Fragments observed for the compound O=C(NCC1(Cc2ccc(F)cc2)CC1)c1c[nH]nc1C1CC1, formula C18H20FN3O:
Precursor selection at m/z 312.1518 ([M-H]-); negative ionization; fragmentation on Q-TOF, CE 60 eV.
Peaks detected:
```
107.061; 1000,
132.057; 247,
133.041; 142,
81.044; 97,
106.053; 91,
131.061; 78,
135.035; 72,
79.055; 37,
134.033; 31
```
Collision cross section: 200.9
